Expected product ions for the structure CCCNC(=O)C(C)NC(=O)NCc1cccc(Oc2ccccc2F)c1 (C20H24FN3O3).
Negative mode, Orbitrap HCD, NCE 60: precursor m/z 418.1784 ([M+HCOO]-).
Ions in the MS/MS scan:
44.9980:999 112.0769:42[C6H10NO-] 129.1036:451[C6H13N2O-]
